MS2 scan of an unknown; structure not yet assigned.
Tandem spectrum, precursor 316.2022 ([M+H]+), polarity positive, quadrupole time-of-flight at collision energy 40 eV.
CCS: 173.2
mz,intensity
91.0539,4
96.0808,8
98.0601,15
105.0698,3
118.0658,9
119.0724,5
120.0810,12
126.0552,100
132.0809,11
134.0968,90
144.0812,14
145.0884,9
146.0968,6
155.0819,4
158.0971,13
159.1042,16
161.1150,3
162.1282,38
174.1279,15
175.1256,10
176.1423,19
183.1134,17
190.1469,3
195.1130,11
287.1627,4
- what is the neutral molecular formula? C18H25N3O2
- Compound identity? 1-[2-(3-ethyl-1-methyl-2,3,4,5-tetrahydro-1H-1,4-benzodiazepin-4-yl)ethyl]pyrrolidine-2,5-dione
- Structure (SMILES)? CCC1CN(C)c2ccccc2CN1CCN1C(=O)CCC1=O
